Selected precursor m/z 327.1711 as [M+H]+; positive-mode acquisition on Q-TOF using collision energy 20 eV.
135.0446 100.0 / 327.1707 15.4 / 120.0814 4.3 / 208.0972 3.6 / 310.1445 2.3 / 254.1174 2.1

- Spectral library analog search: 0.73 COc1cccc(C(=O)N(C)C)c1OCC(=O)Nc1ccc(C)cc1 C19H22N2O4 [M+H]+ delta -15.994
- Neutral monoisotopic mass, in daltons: 326.1630
- Which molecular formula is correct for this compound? C19H22N2O3
- What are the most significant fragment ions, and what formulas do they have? 208.0972 C11H14NO3+, 135.0446 C8H7O2+, 120.0814 C8H10N+
- Substructure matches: amide, primary amine, benzene ring
- Inferred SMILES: CN(Cc1ccc2c(c1)OCO2)C(=O)CC(N)Cc1ccccc1
